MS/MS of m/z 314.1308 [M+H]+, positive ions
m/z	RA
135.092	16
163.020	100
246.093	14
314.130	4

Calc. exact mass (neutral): 313.1227. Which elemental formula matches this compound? C17H16FN3O2. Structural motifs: amide, benzene ring, piperidine, furan, pyrazole, aryl fluoride. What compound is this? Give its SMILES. O=C(c1ccc(F)c2occc12)N1CCCCC1c1cn[nH]c1. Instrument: Bruker timsTOF Pro 2. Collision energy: 20 eV. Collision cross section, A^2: 170.4.
